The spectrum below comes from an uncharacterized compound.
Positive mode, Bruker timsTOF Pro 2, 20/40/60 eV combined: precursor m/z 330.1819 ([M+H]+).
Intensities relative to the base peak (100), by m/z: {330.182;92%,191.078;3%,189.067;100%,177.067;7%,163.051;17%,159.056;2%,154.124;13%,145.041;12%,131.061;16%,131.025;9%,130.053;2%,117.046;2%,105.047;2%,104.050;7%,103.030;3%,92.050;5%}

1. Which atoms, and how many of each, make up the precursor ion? C18H24N3O3+
2. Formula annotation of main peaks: 189.067 C10H9N2O2+; 163.051 C8H7N2O2+; 131.061 C8H7N2+
3. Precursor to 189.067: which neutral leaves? C8H15NO
4. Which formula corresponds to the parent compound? C18H23N3O3
5. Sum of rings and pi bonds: 9
6. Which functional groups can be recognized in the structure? ester, methoxy, tertiary amine, pyridine, morpholine, imidazole
7. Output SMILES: COC(=O)c1cccn2cc(CN3CCOC4CCCCC43)nc12
8. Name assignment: methyl 2-[(octahydro-2H-1,4-benzoxazin-4-yl)methyl]imidazo[1,2-a]pyridine-8-carboxylate
